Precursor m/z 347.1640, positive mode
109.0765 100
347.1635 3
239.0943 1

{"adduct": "[M+H]+", "candidate_formulas": "C23H22O3 (-0.5 ppm), C10H25Cl2FN8 (+1.1 ppm), C18H23ClN4O (+2.0 ppm), C14H28ClFO6 (+2.5 ppm), C8H24ClFN10S (-3.3 ppm); 65 CHNOPSFCl formulas within 10 ppm", "formula": "C18H23ClN4O", "precursor_ion": "C18H24ClN4O+", "fragments": "109.0765 C6H9N2+", "smiles": "Cc1ncc(CN2CC(CC(=O)N(C)C)c3cc(Cl)ccc32)n1C", "instrument": "Bruker timsTOF Pro 2", "collision_energy": "20 eV", "ccs": "180.8"}
